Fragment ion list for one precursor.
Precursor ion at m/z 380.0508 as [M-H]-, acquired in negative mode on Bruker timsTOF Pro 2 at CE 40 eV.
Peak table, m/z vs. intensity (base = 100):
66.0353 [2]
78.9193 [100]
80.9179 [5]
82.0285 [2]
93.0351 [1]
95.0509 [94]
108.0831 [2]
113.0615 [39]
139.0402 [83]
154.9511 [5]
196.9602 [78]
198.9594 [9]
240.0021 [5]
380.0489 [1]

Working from [M-H]-: M = 380.0508 + 1.0073 = 381.0581 Da.
Allowing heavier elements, C17H20BrNO4 fits at +1.3 ppm (RDBE 8).
Main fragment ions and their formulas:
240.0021 C10H11BrNO-, loss of C7H8O3
196.9602 C8H6BrO-, loss of C9H13NO3
154.9511 C6H4Br-, loss of C11H15NO4
139.0402 C7H7O3-, loss of C10H12BrNO
113.0615 C6H9O2-, loss of C11H10BrNO2
95.0509 C6H7O-, loss of C11H12BrNO3
78.9193 Br-, loss of C17H19NO4; bromide
Taken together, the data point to O=C(O)CC1(CC(=O)N2CCOC(c3ccc(Br)cc3)C2)CC1 (C17H20BrNO4).
